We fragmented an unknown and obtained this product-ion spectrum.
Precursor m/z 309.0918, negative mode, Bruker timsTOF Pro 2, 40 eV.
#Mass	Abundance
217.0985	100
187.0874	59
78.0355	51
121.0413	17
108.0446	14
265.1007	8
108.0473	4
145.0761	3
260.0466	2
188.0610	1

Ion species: [M-H]-. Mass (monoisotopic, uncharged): 310.0987. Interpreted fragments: 217.0985 C12H13N2O2-; 187.0874 C11H11N2O-; 78.0355 C5H4N-. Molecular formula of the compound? C14H18N2O4S. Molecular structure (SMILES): CSC1(CNC(=O)c2ccc(C(=O)O)nc2)CCOCC1.
